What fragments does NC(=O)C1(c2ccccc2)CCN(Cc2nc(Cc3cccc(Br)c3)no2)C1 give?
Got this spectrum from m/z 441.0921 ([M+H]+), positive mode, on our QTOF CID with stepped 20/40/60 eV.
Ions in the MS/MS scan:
203.119: 100; 146.097: 42; 441.092: 17; 158.098: 8; 174.093: 4; 129.070: 3; 117.071: 2; 91.055: 2
